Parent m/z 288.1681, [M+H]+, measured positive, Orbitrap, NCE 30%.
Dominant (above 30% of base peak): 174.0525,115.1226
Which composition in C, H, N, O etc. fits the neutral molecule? C14H20F3N3. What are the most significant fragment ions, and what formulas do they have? 174.0525 C8H7F3N+; 115.1226 C6H15N2+. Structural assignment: CCN1CCN(Cc2ccc(N)cc2C(F)(F)F)CC1.
